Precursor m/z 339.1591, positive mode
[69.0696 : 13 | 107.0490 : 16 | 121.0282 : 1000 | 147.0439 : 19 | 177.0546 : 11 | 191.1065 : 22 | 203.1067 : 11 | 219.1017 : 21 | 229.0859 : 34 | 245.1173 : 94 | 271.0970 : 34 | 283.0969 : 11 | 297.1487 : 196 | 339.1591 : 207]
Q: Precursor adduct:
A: [M+H]+
Q: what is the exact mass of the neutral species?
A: 338.1518
Q: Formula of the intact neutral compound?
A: C21H22O4
Q: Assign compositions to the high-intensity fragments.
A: 297.1487 C19H21O3+, 245.1173 C15H17O3+, 121.0282 C7H5O2+
Q: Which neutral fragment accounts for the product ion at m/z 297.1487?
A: C2H2O
Q: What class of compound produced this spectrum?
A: Phenylpropanoids and polyketides / Linear 1,3-diarylpropanoids
Q: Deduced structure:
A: C=C(C)C(C)c1cc(C=CC(=O)c2ccc(O)cc2)c(OC)cc1O
Q: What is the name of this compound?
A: Licochalcone E
Q: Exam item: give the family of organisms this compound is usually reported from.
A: Fabaceae
Q: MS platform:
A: Orbitrap ID-X
Q: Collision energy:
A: NCE 30%
